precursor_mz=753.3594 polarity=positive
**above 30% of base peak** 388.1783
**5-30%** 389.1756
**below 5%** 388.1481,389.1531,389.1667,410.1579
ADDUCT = [2M+Na]+
FORMULA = C20H23N5O2
INSTRUMENT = Bruker timsTOF Pro 2
COLLISION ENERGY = 60 eV
CCS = 278.9
